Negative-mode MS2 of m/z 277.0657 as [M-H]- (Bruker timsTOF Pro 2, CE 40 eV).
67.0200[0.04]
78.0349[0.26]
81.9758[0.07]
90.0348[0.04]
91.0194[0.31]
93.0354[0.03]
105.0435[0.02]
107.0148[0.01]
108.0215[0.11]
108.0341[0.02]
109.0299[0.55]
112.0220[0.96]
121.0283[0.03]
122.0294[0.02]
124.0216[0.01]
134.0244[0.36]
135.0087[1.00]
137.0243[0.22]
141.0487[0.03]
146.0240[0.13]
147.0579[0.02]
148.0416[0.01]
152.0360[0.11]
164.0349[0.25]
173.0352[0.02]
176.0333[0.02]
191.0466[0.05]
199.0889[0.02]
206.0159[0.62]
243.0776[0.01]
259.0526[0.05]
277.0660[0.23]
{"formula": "C13H14N2O3S", "fragments": "135.0087 C7H3O3-; 112.0220 C5H6NS-; 109.0299 C6H5O2-", "groups": "amide; phenol; benzene ring; thiazole", "smiles": "Cc1nc(CNC(=O)c2ccc(O)cc2O)sc1C"}
